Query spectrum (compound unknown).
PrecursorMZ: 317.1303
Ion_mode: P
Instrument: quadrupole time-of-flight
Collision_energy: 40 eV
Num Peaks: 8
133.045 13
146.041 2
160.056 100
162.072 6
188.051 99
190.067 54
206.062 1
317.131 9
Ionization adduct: [M+H]+
Suggest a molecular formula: C17H17FN2O3
Which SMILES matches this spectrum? Cc1nc2cc(F)ccc2cc1C(=O)N1CCCC(C(=O)O)C1
